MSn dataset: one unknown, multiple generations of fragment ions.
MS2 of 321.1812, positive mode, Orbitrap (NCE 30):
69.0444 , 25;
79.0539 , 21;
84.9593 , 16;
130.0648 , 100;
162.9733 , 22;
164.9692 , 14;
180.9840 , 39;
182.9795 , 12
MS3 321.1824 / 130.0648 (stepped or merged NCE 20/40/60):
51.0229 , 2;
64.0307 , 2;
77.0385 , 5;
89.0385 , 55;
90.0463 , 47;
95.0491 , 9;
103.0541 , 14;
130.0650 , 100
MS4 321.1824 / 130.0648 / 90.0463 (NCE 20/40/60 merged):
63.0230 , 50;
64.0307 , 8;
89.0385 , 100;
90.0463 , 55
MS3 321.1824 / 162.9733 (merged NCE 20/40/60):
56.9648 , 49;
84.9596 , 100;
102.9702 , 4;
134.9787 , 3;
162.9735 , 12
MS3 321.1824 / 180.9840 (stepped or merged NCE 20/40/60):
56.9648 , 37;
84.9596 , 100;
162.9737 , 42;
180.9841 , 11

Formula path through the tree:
C18H21N6+, minus C9H13N5 gives C9H8N+, minus C2H2N gives C7H6+
What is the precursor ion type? [M+H-H2O]+
Give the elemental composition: C18H22N6O
Tentative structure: OC1CC(Cn2cccn2)CC1NCc1ccc(-n2ccnn2)cc1
